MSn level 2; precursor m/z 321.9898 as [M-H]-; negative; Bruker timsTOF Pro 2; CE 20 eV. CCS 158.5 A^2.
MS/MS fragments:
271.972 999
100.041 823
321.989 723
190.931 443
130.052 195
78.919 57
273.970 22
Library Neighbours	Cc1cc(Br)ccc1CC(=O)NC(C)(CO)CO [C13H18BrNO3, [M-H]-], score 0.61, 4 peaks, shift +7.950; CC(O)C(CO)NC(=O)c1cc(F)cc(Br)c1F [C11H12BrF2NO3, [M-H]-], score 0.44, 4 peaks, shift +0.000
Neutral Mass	322.9969
Formula	C11H12BrF2NO3
Fragments	271.972 C10H8BrFNO2-; 190.931 C6H2BrF2-; 100.041 C4H6NO2-
Diagnostic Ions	78.919 = bromide
Smiles	N(C(=O)c1cc(F)cc(Br)c1F)C(C)(CO)CO
Name	3-bromo-N-(1,3-dihydroxy-2-methylpropan-2-yl)-2,5-difluorobenzamide
